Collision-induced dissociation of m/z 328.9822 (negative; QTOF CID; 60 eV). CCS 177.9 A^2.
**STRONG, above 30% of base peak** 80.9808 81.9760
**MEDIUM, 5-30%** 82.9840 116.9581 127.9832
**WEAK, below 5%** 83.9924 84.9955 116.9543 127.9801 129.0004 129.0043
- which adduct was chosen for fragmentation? [M-H]-
- Candidate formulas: C8HF3N8O2S (-0.2 ppm), C12H11ClN2O3S2 (-1.5 ppm), C12H2F4N2O5 (-1.5 ppm), C11H10Cl2F2O5 (+6.5 ppm); 112 CHNOPSFCl formulas within 10 ppm
- Formula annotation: C12H11ClN2O3S2
- m/z 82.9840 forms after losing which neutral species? C9H9ClNO3S
- What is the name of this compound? ethyl 2-{[(5-chlorothiophen-2-yl)formamido]methyl}-1,3-thiazole-4-carboxylate
- Top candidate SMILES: CCOC(=O)c1csc(CNC(=O)c2ccc(Cl)s2)n1
